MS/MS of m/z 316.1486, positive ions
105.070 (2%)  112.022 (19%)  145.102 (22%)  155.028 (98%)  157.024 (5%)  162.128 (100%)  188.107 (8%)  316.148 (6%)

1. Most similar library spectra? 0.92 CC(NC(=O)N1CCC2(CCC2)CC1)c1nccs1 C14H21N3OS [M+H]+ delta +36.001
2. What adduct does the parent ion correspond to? [M+H]+
3. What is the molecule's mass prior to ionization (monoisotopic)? 315.1405
4. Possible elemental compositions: C17H21N3OS (+2.5 ppm), C15H23FNO3P (+4.3 ppm), C10H18FN9S (+7.4 ppm), C8H20F2N7O2P (+9.2 ppm), C14H17N7O2 (-9.7 ppm); 35 CHNOPSFCl formulas within 10 ppm
5. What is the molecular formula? C17H21N3OS
6. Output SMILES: C1c2ccccc2CN(C(=O)NCc2nc(C)cs2)C1CC
7. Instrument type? Bruker timsTOF Pro 2
8. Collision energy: 20 eV
9. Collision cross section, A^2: 177.5
